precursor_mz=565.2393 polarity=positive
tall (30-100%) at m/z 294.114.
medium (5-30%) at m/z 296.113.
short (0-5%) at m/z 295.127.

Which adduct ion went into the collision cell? [2M+Na]+. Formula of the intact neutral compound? C13H21NO3S. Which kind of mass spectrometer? Bruker timsTOF Pro 2. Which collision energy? 40 eV. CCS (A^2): 221.1.
